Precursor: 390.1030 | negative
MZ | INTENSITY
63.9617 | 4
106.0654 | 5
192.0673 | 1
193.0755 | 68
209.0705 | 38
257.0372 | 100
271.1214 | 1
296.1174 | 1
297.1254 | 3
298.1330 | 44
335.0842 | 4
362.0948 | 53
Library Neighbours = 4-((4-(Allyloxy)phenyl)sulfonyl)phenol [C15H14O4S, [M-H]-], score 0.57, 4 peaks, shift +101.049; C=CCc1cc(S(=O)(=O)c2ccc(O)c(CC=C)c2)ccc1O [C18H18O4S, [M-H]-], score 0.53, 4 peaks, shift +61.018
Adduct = [M-H]-
Formula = C20H17N5O2S
Precursor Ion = C20H16N5O2S-
Smiles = Cc1ccccc1NS(=O)(=O)c1ccc(-c2ccc(-n3cnnn3)cc2)cc1
Instrument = Orbitrap ID-X
Collision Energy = 30% (normalized)
